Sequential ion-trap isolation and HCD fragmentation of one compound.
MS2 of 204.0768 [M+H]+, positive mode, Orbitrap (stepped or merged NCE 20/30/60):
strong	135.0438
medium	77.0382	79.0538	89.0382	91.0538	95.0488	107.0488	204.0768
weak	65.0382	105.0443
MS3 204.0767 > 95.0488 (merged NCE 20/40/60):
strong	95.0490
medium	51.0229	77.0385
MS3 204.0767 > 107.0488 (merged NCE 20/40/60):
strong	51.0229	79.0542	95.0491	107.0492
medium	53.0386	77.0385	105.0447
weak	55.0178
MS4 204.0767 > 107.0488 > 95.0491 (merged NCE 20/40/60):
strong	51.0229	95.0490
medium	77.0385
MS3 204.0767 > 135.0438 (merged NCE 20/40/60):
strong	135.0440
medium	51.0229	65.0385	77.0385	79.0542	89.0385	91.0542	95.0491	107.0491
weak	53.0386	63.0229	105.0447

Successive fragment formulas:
C10H10N3O2+ -(C4H3N3O)-> C6H7O+
C10H10N3O2+ -(C3H3N3O)-> C7H7O+ -(C)-> C6H7O+
C10H10N3O2+ -(C2H3N3)-> C8H7O2+
Q: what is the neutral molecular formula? C10H9N3O2
Connectivity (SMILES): O=C(O)c1cccc(Cn2cncn2)c1
